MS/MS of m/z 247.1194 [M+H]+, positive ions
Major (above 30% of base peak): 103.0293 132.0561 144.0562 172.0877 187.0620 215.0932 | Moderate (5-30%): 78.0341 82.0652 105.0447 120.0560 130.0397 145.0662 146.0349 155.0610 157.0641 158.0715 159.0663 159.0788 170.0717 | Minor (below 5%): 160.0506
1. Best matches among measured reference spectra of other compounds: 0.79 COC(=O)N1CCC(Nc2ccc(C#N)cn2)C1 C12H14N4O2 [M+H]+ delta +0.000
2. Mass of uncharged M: 246.1117
3. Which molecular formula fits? C12H14N4O2
4. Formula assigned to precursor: C12H15N4O2+
5. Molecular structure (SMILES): n1cccc(C#N)c1NC1CCN(C(=O)OC)C1
6. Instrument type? Bruker timsTOF Pro 2
7. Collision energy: 40 eV
8. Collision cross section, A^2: 153.0
